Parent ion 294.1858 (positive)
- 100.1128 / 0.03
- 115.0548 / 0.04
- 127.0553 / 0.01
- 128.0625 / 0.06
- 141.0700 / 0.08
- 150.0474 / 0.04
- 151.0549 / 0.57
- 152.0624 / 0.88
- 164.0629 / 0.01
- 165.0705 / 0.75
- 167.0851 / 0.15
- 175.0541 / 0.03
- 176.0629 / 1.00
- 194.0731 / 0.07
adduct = [M+H-H2O]+
neutral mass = 311.1885
candidate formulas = C12H27ClFN5O (+0.9 ppm), C15H28F3NS (-1.2 ppm), C20H25NO2 (+1.8 ppm), C17H29NO2S (-9.0 ppm), C15H23F2N5 (-9.8 ppm); 22 CHNOPSFCl formulas within 10 ppm
formula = C20H25NO2
fragments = 194.0731 C14H10O+; 176.0629 C14H8+; 167.0851 C13H11+; 165.0705 C13H9+; 152.0624 C12H8+; 151.0549 C12H7+; 141.0700 C11H9+; 128.0625 C10H8+
smiles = CCN(CC(C)(C)O)C(=O)C1CC1c1cccc2ccccc12
instrument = Bruker timsTOF Pro 2
collision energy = 60 eV
ccs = 172.1
